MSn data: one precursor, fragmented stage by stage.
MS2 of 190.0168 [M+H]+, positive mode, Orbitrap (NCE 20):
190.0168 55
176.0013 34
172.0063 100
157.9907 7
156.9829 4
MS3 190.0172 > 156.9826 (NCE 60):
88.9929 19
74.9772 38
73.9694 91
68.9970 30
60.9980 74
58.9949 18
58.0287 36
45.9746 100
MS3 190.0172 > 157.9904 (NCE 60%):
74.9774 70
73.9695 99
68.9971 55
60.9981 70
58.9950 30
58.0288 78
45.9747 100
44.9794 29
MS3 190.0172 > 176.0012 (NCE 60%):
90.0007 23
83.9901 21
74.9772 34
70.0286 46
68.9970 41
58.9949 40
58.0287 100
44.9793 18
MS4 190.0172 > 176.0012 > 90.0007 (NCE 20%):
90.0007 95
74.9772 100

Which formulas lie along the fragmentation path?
C6H8NO4S+ -(CH5O)-> C5H3NO3S+
C6H8NO4S+ -(CH4O)-> C5H4NO3S+
C6H8NO4S+ -(CH2)-> C5H6NO4S+
{"formula": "C6H7NO4S", "smiles": "COc1snc(OC)c1C(=O)O"}
